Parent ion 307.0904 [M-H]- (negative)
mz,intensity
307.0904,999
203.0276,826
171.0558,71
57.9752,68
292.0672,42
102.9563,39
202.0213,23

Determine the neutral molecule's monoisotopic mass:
308.0983
Which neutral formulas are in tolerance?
C18H16N2OS (-2.1 ppm), C12H18ClF5O (+3.4 ppm), C11H18F5O2P (+4.0 ppm); 28 CHNOPSFCl formulas within 5 ppm
Formula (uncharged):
C18H16N2OS
Product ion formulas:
292.0672 C17H12N2OS-; 203.0276 C10H7N2OS-; 171.0558 C10H7N2O-
Canonical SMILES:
CC(Sc1nc(=O)cc(-c2ccccc2)[nH]1)c1ccccc1
MS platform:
Orbitrap ID-X
Energy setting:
NCE 20
